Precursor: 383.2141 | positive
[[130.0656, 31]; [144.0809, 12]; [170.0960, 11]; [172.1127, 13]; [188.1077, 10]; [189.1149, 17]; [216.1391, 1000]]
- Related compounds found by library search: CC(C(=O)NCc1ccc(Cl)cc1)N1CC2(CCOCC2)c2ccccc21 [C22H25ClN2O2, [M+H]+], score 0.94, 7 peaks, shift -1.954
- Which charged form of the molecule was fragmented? [M+H]+
- Which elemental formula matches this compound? C23H27FN2O2
- Which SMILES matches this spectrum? CC(C(=O)NCCc1ccc(F)cc1)N1CC2(CCOCC2)c2ccccc21
- Instrument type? Bruker timsTOF Pro 2
- Which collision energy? 40 eV
- CCS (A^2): 190.8
